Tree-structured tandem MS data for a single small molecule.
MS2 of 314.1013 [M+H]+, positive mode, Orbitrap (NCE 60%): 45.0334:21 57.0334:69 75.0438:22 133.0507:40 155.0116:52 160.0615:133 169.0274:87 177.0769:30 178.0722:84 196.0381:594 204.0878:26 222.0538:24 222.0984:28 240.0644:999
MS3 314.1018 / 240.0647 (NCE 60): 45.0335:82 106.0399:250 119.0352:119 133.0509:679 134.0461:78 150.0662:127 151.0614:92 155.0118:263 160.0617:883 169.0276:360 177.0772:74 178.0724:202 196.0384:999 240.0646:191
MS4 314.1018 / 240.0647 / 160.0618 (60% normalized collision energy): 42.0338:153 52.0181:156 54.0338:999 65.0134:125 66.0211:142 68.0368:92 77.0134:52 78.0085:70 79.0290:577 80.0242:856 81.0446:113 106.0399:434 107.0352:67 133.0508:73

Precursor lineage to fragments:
C12H17ClN5O3+, minus C3H6O2 gives C9H11ClN5O+, minus C2H5ClO gives C7H6N5+
FORMULA: C12H16ClN5O3
SMILES: C(C(O)CO)n1cnc(Cl)c2nc(N3CCOCC3)nc1-2
